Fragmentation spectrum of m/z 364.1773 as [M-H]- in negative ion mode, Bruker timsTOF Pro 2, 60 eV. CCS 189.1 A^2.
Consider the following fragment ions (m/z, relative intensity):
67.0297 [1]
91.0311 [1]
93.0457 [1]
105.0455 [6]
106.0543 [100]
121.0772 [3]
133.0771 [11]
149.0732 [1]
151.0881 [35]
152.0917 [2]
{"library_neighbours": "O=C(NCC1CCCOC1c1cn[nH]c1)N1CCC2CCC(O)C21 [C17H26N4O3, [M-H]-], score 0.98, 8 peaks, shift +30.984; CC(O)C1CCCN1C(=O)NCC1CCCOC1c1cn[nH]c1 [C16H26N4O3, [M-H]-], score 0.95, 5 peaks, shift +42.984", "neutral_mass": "365.1852", "formula": "C20H23N5O2", "precursor_ion": "C20H22N5O2-", "groups": "amide, benzene ring, imidazole, pyrazole", "name": "rac-3-[(1H-imidazol-1-yl)methyl]-N-{[(2R,3S)-2-(1H-pyrazol-4-yl)oxan-3-yl]methyl}benzamide", "smiles": "O=C(NCC1CCCOC1c1cn[nH]c1)c1cccc(Cn2ccnc2)c1"}
